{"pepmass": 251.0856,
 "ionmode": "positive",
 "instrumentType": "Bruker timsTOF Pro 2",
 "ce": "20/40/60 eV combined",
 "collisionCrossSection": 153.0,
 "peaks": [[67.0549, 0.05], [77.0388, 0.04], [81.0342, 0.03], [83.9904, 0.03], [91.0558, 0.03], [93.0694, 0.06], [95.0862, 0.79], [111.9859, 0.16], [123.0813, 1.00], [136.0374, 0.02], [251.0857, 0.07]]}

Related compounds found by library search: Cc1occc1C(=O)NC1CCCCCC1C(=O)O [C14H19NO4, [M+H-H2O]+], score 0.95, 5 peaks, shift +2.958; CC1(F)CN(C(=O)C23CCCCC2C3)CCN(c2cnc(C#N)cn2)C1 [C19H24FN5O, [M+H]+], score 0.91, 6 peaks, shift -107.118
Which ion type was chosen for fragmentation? [M+H-H2O]+
Monoisotopic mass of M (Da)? 268.0882
Possible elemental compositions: C9H17FN2O4S (-1.6 ppm), C12H16N2O3S (+2.7 ppm), C13H17O4P (+9.1 ppm); 29 CHNOPSFCl formulas within 10 ppm
Neutral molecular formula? C12H16N2O3S
Interpreted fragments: 123.0813 C8H11O+, 111.9859 C4H2NOS+, 95.0862 C7H11+, 93.0694 C7H9+, 77.0388 C6H5+, 67.0549 C5H7+
What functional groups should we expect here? carboxylic acid; amide; thiazole
Inferred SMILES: O=C(NC1CCCCCC1C(=O)O)c1cscn1
